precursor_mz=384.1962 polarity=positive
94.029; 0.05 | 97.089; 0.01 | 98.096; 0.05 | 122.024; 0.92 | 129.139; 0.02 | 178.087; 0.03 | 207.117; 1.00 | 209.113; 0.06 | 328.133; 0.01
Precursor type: [M+H]+
Which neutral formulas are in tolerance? C18H29N3O4S (+2.7 ppm), C13H27F2N7O2S (-6.7 ppm), C17H32F2NO2PS (+7.8 ppm); 62 CHNOPSFCl formulas within 10 ppm
Which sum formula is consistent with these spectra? C18H29N3O4S
Which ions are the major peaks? 122.024 C6H4NO2+, 98.096 C6H12N+, 94.029 C5H4NO+
Resolved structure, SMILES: CC(C)COc1ncccc1C(=O)N1CCCC(CN(C)S(C)(=O)=O)C1
Which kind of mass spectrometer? Bruker timsTOF Pro 2
Which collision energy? 40 eV
Collision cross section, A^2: 183.7
